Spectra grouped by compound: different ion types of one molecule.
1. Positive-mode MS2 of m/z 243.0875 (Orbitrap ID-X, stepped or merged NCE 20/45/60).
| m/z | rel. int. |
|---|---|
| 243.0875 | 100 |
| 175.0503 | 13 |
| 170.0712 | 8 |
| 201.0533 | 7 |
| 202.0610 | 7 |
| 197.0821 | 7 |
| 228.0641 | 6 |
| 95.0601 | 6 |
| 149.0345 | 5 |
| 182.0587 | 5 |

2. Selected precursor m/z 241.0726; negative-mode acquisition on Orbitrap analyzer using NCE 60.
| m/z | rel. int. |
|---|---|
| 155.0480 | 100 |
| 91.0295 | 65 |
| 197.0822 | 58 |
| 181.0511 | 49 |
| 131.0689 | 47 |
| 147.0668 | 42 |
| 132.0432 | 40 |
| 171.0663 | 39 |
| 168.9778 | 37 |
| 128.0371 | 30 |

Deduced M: 242.0802 from 243.0875 as [M+H]+, 242.0799 from 241.0726 as [M-H]-.
Question: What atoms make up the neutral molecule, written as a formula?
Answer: C12H10N4O2
Question: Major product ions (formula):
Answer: from the [M+H]+ precursor, 228.0641 C11H8N4O2+, 197.0821 C11H9N4+, 182.0587 C10H6N4+
Question: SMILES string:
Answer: Cn1cc(-c2cn3ccc(C(=O)O)cc3n2)cn1
